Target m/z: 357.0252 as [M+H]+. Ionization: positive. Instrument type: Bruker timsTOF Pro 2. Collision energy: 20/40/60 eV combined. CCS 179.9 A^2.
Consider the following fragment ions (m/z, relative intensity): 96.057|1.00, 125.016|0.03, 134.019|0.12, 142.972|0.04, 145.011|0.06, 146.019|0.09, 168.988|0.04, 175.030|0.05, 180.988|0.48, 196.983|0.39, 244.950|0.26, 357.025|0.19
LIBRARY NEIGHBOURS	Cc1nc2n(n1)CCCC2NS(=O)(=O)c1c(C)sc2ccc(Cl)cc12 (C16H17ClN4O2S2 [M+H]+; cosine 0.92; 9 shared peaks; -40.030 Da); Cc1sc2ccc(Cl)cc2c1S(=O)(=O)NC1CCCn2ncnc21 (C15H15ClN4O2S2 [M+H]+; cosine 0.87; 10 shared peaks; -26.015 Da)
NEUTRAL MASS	356.0168
FORMULA	C13H13ClN4O2S2
FRAGMENTS	244.950 C9H6ClO2S2+, 180.988 C9H6ClS+, 146.019 C9H6S+, 145.011 C9H5S+, 96.057 C4H6N3+
RDBE	9
GROUPS	sulfonamide; benzene ring; thiophene; aryl chloride
SMILES	c12ccc(Cl)cc1c(S(=O)(=O)NC(C)c1nc[nH]n1)c(C)s2
